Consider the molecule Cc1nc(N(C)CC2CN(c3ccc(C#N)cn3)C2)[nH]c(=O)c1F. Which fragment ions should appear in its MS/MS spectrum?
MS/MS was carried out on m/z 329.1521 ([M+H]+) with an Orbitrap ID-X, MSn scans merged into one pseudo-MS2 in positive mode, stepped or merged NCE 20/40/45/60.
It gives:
mass <- c(72.024, 114.035, 121.039, 132.056, 170.072, 172.087, 210.104, 329.152)
y <- c(0.21, 0.31, 0.22, 0.43, 0.94, 0.68, 0.44, 1.00)
assignment <- c(NA, NA, "C6H5N2O+", "C7H6N3+", "C7H9FN3O+", "C10H10N3+", "C10H13FN3O+", "C16H18FN6O+")
